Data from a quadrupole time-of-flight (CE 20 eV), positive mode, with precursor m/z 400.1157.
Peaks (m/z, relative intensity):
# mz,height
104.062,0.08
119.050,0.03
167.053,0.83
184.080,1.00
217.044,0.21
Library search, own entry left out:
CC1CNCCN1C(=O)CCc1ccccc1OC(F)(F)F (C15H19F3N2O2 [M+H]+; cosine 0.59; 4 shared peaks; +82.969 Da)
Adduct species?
[M+H]+
Candidate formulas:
C20H21N3O2S2 (+2.3 ppm), C14H23ClF5NO2S (+6.5 ppm), C14H18ClN7O5 (+6.6 ppm), C14H17F4N3O6 (+7.7 ppm), C12H14FN9O6 (+8.3 ppm); 168 CHNOPSFCl formulas within 10 ppm
Neutral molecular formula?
C20H21N3O2S2
Fragment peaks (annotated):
217.044 C11H9N2OS+, 184.080 C9H14NOS+, 167.053 C9H11OS+, 104.062 C8H8+
Tentative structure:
Cc1ccccc1-c1cnc(NC(=O)NC(CS(C)=O)c2ccccc2)s1
Name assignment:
1-(2-methanesulfinyl-1-phenylethyl)-3-[5-(2-methylphenyl)-1,3-thiazol-2-yl]urea
